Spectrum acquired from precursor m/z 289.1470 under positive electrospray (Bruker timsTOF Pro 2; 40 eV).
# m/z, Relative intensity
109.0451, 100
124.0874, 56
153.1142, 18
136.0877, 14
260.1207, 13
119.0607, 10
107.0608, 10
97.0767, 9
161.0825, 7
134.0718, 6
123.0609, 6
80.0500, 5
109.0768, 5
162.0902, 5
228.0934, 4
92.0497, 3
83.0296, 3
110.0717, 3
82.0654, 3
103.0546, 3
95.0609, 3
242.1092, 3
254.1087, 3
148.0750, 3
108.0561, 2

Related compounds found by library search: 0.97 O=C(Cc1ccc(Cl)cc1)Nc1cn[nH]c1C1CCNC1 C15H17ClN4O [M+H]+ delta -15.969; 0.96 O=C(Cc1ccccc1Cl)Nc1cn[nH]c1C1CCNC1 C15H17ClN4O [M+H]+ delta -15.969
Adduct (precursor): [M+H]+
Neutral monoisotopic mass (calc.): 288.1386
Formula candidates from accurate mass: C15H17FN4O (+3.8 ppm), C16H26Cl2 (-5.0 ppm), C10H17F5N4 (+8.3 ppm), C14H21FO5 (+8.4 ppm); 22 CHNOPSFCl formulas within 10 ppm
Deduce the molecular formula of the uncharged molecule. C15H17FN4O
Major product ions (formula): 260.1207 C14H15FN3O+; 124.0874 C6H10N3+; 109.0451 C7H6F+
Compound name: 2-(2-fluorophenyl)-N-[5-(pyrrolidin-3-yl)-1H-pyrazol-4-yl]acetamide
2D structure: O=C(Cc1ccccc1F)Nc1cn[nH]c1C1CCNC1
